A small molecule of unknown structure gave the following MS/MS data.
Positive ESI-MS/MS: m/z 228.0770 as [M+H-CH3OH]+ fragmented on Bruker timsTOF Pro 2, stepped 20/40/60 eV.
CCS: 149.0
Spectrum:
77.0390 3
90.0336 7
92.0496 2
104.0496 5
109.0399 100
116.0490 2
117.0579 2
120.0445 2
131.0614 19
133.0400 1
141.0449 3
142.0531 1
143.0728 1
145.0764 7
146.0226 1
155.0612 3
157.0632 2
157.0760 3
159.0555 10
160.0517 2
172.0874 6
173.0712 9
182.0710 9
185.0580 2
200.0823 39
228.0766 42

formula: C13H13N3O3
smiles: COC(=O)c1cccc(NC(=O)c2cc(C)n[nH]2)c1
name: methyl 3-(3-methyl-1H-pyrazole-5-amido)benzoate
